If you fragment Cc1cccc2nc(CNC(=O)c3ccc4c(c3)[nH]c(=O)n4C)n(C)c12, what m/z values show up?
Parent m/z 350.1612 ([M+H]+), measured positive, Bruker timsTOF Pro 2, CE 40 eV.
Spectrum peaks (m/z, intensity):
ions:
  175.051: 100  # C9H7N2O2+
  147.056: 24  # C8H7N2O+
  159.092: 22  # C10H11N2+
  119.061: 4  # C7H7N2+
CCS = 191.9
